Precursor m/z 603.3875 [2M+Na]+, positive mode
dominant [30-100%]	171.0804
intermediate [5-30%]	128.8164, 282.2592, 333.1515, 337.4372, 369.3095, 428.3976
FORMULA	C17H26N2O2
FRAGMENTS	171.0804 C12H11O+
SMILES	CN(C)C1CCN(C(=O)C(C)(O)CCc2ccccc2)C1
INSTRUMENT	Bruker timsTOF Pro 2
COLLISION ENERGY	60 eV
CCS	247.5
